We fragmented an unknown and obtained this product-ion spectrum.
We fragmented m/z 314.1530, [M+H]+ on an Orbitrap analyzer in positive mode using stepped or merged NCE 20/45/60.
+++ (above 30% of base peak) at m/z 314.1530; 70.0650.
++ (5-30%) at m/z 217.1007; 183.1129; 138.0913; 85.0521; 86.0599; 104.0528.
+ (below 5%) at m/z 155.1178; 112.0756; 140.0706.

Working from [M+H]+: M = 314.1530 - 1.0073 = 313.1457 Da.
Within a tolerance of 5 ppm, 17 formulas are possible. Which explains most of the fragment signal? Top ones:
C14H23N3O3S -0.9 ppm, 100%
C12H17F2N7O -1.7 ppm, 78%
C8H24N7O2PS +2.4 ppm, 81%
C22H19NO -3.0 ppm, 75%
Formula C14H23N3O3S matches the most product ion signal (-0.9 ppm, 5 rings plus double bonds).
Working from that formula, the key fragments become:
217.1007 C9H17N2O2S+, loss of C5H7NO
183.1129 C9H15N2O2+, loss of C5H9NOS
138.0913 C8H12NO+, loss of C6H12N2O2S
104.0528 C4H10NS+, loss of C10H14N2O3
86.0599 C4H8NO+, loss of C10H16N2O2S
85.0521 C4H7NO+, loss of C10H17N2O2S
70.0650 C4H8N+, loss of C10H16N2O3S
Which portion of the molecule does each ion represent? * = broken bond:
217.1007 *N1CCOC(C(=O)N2CCSCC2)C1
183.1129 *C1CN(C2CCCNC2=O)CCO1
104.0528 *N1CCSCC1
The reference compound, O=C1NCCCC1N1CCOC(C(=O)N2CCSCC2)C1, has the formula C14H23N3O3S.
